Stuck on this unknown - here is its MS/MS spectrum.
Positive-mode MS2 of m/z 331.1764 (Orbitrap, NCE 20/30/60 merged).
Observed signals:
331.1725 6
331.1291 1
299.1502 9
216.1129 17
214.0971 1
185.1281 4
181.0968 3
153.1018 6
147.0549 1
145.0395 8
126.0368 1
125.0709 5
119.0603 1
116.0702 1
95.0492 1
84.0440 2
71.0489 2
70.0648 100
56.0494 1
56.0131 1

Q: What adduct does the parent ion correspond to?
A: [M+H]+
Q: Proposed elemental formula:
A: C17H22N4O3
Q: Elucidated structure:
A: COCCCNC(=O)N1CCCC1c1nc(-c2ccccc2)no1
